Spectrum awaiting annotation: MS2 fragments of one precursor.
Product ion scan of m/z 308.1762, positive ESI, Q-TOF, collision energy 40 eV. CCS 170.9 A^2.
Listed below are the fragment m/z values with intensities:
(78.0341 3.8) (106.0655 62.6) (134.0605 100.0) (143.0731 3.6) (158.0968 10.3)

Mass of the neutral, [M+H]+ basis: 308.1762 - 1.0073 = 307.1689 Da
Exam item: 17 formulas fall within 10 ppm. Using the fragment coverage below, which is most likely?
C19H21N3O +1.5 ppm, 100%
C16H22FN3O2 -2.2 ppm, 100%
C17H26NO2P -3.9 ppm, 100%
C18H26ClNO -4.5 ppm, 100%
Tied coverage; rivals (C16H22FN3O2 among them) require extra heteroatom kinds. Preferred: C19H21N3O, +1.5 ppm, RDBE 11.
Interpreting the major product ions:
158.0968 C11H12N+, loss of C8H10N2O
143.0731 C10H9N+, loss of C9H13N2O
134.0605 C8H8NO+, loss of C11H14N2
106.0655 C7H8N+, loss of C12H14N2O
78.0341 C5H4N+, loss of C14H18N2O
Fragment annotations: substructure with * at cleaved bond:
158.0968 *CCc1c[nH]c2c(C)cccc12
143.0731 *Cc1c[nH]c2c(C)cccc12
134.0605 *C(=O)CCc1ccccn1
106.0655 *CCc1ccccn1
The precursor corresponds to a C19H21N3O species with structure c1(CCC(=O)NCCc2c[nH]c3c(C)cccc23)ccccn1.
Positional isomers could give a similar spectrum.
